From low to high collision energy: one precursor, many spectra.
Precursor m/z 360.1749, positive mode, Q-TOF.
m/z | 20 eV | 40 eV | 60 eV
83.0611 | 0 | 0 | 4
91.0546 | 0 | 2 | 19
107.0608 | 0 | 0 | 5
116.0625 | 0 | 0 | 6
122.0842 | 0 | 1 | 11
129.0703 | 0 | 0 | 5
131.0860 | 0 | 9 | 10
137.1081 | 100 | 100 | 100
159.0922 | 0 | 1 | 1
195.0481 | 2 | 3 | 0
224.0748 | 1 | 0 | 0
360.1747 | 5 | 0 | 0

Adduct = [M+H]+
Fragments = 137.1081 C8H13N2+, 131.0860 C10H11+, 122.0842 C7H10N2+, 91.0546 C7H7+
Formula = C19H25N3O2S
Smiles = Cn1ccnc1C1N(S(=O)(=O)c2ccc3c(c2)CCCC3)CC1(C)C
